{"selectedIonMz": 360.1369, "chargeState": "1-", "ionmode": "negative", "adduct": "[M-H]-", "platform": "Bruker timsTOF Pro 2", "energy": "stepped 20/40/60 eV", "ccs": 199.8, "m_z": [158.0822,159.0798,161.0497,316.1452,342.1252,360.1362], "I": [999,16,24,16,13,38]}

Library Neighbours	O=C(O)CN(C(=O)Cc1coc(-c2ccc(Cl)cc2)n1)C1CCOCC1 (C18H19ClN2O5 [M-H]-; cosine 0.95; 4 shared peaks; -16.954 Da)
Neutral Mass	361.1438
Candidate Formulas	C18H20FN3O4 (+1.1 ppm), C17H25ClFNO4 (-4.0 ppm), C12H29Cl2N5OS (-7.8 ppm), C13H18F3N7O2 (-8.9 ppm); 79 CHNOPSFCl formulas within 10 ppm
Formula	C18H20FN3O4
Smiles	O=C(O)CN(C(=O)Cc1ccn(-c2ccc(F)cc2)n1)C1CCOCC1
